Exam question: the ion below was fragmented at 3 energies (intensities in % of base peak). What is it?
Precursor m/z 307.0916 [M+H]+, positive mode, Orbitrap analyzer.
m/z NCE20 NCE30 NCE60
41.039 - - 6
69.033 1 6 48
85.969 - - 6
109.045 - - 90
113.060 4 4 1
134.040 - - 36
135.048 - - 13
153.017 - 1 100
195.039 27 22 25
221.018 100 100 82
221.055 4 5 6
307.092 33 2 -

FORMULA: C15H15FN2O2S
SMILES: CC1OCCC1C(=O)Nc1ncc(-c2ccc(F)cc2)s1
